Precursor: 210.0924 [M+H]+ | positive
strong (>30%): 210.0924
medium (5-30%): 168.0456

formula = C11H12FNO2
fragments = 168.0456 C8H7FNO2+
smiles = c1(N2CCCC2)ccc(C(=O)O)cc1F
name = 3-fluoro-4-pyrrolidinobenzoic acid
instrument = Orbitrap ID-X
collision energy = NCE 20
